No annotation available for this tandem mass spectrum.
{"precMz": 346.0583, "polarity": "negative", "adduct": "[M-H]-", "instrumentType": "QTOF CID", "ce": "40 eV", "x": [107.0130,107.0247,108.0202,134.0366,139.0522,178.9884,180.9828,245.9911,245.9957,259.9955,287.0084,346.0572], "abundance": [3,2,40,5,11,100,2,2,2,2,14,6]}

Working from [M-H]-: M = 346.0583 + 1.0073 = 347.0656 Da.
Mass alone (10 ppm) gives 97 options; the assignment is C14H13ClF3N3O2, error +2.1 ppm, RDBE 8.
Explaining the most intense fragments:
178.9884 C7H3ClF3-, loss of C7H9N3O2
139.0522 C6H7N2O2-, loss of C8H5ClF3N
108.0202 C4H2N3O-, loss of C10H10ClF3O
These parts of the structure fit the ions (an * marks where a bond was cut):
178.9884 *c1cc(Cl)cc(C(F)(F)F)c1
108.0202 *C(=O)Nc1cnn(*)c1
Formula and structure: C14H13ClF3N3O2; COCCn1cc(NC(=O)c2cc(Cl)cc(C(F)(F)F)c2)cn1
